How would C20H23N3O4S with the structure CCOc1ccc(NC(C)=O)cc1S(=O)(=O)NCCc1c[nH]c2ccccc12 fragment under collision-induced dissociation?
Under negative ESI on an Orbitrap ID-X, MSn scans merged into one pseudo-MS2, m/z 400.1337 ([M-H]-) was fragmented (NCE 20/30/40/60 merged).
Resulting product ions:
+++ >30%: [148.0272 163.0506 187.0173 194.9861 212.9964 228.0199 229.0276 257.0585]
